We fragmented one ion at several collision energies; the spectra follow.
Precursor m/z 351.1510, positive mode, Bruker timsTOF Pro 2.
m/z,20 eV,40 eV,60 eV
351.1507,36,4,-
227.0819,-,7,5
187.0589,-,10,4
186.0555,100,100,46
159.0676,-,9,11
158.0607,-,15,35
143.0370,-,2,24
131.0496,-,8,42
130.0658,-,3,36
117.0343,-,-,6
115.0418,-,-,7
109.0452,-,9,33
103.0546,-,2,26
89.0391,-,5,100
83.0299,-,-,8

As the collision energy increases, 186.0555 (C11H8NO2+) gives way to 89.0391 (C7H5+) as the dominant ion.
Question: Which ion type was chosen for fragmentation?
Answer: [M+H]+
Question: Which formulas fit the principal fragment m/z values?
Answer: 186.0555 C11H8NO2+; 143.0370 C9H5NO+; 109.0452 C7H6F+; 89.0391 C7H5+
Question: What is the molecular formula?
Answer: C21H19FN2O2
Question: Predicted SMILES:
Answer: Cn1cc(C(=O)N(Cc2cccc(F)c2)C2CC2)c2ccccc2c1=O
